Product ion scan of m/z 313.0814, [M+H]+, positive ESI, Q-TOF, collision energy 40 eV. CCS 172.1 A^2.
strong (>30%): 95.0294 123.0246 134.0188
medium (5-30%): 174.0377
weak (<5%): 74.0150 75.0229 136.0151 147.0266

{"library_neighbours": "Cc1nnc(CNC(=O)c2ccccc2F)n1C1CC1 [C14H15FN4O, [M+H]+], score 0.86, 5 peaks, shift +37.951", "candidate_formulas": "C17H13FN2OS (+2.8 ppm), C9H17N2O8P (+6.0 ppm), C20H12N2S (+6.4 ppm), C12H13F5N2S (+6.9 ppm); 71 CHNOPSFCl formulas within 10 ppm", "formula": "C17H13FN2OS", "smiles": "O=C(NCc1nc(-c2ccccc2)cs1)c1ccc(F)cc1", "name": "4-fluoro-N-[(4-phenyl-1,3-thiazol-2-yl)methyl]benzamide"}
